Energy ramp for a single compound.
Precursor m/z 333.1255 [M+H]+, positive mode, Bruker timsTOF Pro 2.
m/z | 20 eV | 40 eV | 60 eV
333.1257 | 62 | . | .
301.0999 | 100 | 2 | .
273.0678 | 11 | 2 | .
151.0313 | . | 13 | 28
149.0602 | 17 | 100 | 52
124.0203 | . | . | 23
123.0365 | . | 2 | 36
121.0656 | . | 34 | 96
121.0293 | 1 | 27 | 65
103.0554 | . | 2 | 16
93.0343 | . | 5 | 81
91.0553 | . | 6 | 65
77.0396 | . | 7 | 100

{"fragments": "301.0999 C16H14FN2O3+, 273.0678 C14H10FN2O3+, 151.0313 C7H4FN2O+, 149.0602 C9H9O2+, 124.0203 C6H3FNO+, 123.0365 C6H4FN2+", "formula": "C17H17FN2O4", "smiles": "c1cc(NC(=O)c2cccc(OCC)c2)cc(NC(=O)OC)c1F"}
